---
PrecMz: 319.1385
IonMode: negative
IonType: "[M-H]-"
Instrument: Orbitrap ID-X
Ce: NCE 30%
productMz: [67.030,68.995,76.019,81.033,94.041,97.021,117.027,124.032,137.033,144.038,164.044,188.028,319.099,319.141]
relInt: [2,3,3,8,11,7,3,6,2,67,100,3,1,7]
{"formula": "C13H19F3N4O2", "groups": "urea; pyrazole; trifluoromethyl", "smiles": "CC1(C)CC(NC(=O)Nc2cnn(CC(F)(F)F)c2)CCO1"}
